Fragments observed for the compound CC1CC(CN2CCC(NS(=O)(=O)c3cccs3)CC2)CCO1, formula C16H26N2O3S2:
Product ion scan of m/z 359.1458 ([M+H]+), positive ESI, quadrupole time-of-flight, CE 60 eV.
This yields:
strong (>30%): 93.0704 [C7H9+] 111.0810 [C7H11O+]
medium (5-30%): 67.0553 [C5H7+] 77.0393 [C6H5+] 79.0552 [C6H7+] 81.0704 [C6H9+] 83.0864 [C6H11+] 84.0818 [C5H10N+] 91.0546 [C7H7+] 95.0863 [C7H11+] 111.0930 [C6H11N2+] 146.9577 [C4H3O2S2+]
weak (<5%): 70.0665 [C4H8N+] 80.0631 [C6H8+] 82.0661 [C5H8N+] 83.0506 [C5H7O+] 96.0815 [C6H10N+] 98.0981 [C6H12N+] 98.9900 122.0973 [C8H12N+]
Ion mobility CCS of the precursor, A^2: 182.3
